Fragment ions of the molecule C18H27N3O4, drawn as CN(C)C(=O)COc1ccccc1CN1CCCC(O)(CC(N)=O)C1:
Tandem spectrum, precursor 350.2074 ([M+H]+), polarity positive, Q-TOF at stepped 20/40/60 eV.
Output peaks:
{86.0602, 190} = C4H8NO+
{91.0544, 187} = C7H7+
{93.0698, 43} = C7H9+
{121.0652, 372} = C8H9O+
{164.1077, 148} = C10H14NO+
{192.1028, 207} = C11H14NO2+
{332.1966, 75} = C18H26N3O3+
{350.2080, 1000} = C18H28N3O4+
